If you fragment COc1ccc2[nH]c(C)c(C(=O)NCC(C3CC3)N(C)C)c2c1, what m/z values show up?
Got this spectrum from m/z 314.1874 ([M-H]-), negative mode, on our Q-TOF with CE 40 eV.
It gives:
144.0435(0.04)|145.0537(1.00)|158.0615(0.30)|160.0762(0.02)|172.0407(0.39)|173.0496(0.05)|201.0661(0.31)|255.1137(0.17)|299.1637(0.48)
